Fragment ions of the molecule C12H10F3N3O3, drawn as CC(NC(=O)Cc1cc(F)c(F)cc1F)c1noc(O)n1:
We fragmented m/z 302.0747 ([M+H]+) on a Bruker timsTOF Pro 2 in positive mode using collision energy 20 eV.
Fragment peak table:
113.0344: 8 (C4H5N2O2+)
130.0585: 14
130.0624: 33 (C4H8N3O2+)
145.0271: 100 (C7H4F3+)
215.0407: 18
216.0637: 28 (C10H9F3NO+)
231.0752: 8
258.0843: 26 (C11H11F3N3O+)
CCS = 233.0
